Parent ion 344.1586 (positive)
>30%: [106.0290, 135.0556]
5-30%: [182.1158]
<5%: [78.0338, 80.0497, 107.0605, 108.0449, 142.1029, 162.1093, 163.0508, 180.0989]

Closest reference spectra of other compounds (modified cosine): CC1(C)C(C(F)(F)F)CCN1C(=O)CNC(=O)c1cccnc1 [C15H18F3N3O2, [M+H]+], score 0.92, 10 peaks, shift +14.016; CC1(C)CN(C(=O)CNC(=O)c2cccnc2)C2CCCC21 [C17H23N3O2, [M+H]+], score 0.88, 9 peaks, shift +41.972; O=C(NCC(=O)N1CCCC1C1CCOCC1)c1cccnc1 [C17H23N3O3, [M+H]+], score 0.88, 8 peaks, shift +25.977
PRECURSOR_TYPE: [M+H]+
Which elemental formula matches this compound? C16H20F3N3O2
Key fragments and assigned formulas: 182.1158 C8H15F3N+; 180.0989 C8H13F3N+; 163.0508 C8H7N2O2+; 142.1029 C8H13FN+; 135.0556 C7H7N2O+; 107.0605 C6H7N2+; 106.0290 C6H4NO+; 78.0338 C5H4N+
Structure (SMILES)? CC1(C)CN(C(=O)CNC(=O)c2cccnc2)CCC1C(F)(F)F
Instrument: Bruker timsTOF Pro 2
Which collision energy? 40 eV
CCS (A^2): 189.1
